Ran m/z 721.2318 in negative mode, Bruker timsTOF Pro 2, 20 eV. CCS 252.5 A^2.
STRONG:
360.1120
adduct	[2M-H]-
formula	C18H20ClN3O3
